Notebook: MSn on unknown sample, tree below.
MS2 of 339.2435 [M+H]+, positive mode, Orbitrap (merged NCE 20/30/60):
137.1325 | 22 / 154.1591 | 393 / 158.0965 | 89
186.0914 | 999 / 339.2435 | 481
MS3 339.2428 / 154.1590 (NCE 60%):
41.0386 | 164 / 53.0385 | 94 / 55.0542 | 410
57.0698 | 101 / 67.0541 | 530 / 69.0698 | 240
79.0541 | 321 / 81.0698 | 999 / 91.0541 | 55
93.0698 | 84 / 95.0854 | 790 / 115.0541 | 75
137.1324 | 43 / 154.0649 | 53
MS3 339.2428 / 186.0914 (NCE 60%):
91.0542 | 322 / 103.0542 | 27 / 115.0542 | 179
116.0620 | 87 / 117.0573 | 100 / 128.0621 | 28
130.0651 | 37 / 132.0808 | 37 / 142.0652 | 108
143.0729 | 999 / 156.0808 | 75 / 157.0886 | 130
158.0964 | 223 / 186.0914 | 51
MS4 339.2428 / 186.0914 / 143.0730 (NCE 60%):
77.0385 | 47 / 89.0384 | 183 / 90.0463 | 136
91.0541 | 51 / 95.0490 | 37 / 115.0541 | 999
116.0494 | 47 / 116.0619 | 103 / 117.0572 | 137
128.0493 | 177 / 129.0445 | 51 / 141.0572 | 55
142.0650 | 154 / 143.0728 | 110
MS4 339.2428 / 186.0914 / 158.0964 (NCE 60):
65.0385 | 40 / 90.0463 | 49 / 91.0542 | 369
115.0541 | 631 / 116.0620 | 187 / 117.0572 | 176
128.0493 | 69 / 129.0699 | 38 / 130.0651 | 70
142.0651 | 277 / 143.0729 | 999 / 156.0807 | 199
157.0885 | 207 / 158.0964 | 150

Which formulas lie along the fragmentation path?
C22H31N2O+, minus C12H11NO gives C10H20N+
C22H31N2O+, minus C10H19N gives C12H12NO+, minus C2H3O gives C10H9N+
C22H31N2O+, minus C10H19N gives C12H12NO+, minus CO gives C11H12N+
Formula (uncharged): C22H30N2O
State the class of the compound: Organoheterocyclic compounds / Quinolines and derivatives
Q: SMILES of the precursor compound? Cc1[nH]c2c(C)cccc2c(=O)c1CN1CC2(C)CC1CC(C)(C)C2
